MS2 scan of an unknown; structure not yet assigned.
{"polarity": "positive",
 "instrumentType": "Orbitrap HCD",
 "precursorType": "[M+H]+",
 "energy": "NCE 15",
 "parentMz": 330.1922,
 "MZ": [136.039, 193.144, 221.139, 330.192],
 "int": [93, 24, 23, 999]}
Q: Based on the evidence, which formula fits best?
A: C17H23N5O2
Q: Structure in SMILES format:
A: CCCn1cnnc1C1CCN(C(=O)c2ccc(OC)nc2)CC1
Q: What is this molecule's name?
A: 2-METHOXY-5-[4-(4-PROPYL-4H-1,2,4-TRIAZOL-3-YL)PIPERIDINE-1-CARBONYL]PYRIDINE
